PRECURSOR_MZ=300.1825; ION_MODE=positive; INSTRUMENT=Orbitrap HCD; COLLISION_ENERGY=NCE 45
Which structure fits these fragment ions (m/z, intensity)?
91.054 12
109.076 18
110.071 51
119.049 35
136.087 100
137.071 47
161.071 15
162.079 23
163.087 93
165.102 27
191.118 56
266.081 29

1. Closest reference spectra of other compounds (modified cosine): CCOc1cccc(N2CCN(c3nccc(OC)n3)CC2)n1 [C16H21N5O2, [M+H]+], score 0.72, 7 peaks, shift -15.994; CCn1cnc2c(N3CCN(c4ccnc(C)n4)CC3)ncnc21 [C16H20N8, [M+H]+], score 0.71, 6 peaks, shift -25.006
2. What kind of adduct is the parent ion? [M+H]+
3. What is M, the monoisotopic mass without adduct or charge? 299.1746
4. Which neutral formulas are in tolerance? C16H21N5O (+2.0 ppm), C12H26FNO6 (+2.7 ppm), C16H29NS2 (+3.6 ppm), C8H25N7O3S (+4.2 ppm); 8 CHNOPSFCl formulas within 5 ppm
5. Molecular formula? C16H21N5O
6. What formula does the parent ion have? C16H22N5O+
7. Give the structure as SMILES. CCOc1cccnc1N1CCN(c2cc(C)ncn2)CC1
